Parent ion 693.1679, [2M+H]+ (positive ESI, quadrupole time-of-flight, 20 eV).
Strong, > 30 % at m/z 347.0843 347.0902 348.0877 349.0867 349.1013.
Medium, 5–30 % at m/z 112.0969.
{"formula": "C14H14ClF3N4O", "smiles": "FC(F)(F)c1nnc2n1CCN(CCOc1cccc(Cl)c1)C2", "name": "7-[2-(3-chlorophenoxy)ethyl]-3-(trifluoromethyl)-5H,6H,7H,8H-[1,2,4]triazolo[4,3-a]pyrazine"}
